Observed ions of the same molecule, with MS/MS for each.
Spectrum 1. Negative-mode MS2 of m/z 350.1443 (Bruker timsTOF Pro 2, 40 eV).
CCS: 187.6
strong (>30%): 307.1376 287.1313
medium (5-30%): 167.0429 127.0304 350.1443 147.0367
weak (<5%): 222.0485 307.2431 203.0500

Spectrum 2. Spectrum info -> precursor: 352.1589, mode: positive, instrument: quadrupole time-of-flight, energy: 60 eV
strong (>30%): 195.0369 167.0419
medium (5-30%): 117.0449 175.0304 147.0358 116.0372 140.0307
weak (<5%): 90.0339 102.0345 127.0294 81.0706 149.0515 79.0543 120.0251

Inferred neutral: 351.1516 from 350.1443 as [M-H]-; 351.1516 from 352.1589 as [M+H]+
- Which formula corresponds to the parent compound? C16H19F2N5O2
- Key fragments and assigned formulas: from the [M-H]- precursor, 307.1376 C15H17F2N4O-, 287.1313 C15H16FN4O-, 167.0429 C8H5F2N2-, 147.0367 C8H4FN2-, 127.0304 C8H3N2-
- Identify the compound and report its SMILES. NC(=O)N1CCCC(CNC(=O)c2ccc3[nH]c(C(F)F)nc3c2)C1
